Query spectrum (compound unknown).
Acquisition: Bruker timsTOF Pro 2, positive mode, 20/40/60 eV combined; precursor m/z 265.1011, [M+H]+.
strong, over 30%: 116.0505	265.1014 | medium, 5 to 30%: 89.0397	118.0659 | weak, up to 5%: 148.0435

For [M+H]+ the neutral molecule weighs 265.1011 - 1.0073 = 264.0938.
Elemental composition C13H16N2O2S (+2.2 ppm, RDBE 7), picked from 24 formulas within 10 ppm.
What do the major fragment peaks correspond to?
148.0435 C5H10NO2S+, loss of C8H7N
118.0659 C8H8N+, loss of C5H9NO2S
116.0505 C8H6N+, loss of C5H11NO2S
89.0397 C7H5+, loss of C6H12N2O2S
For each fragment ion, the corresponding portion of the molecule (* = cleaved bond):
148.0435 *N1CCCS(=O)(=O)CC1
118.0659 *Cc1ccccc1C#N
116.0505 *Cc1ccccc1C#N
89.0397 *Cc1ccccc1*
Compound: 2-[(1,1-dioxo-1lambda6,4-thiazepan-4-yl)methyl]benzonitrile. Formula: C13H16N2O2S. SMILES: N#Cc1ccccc1CN1CCCS(=O)(=O)CC1.
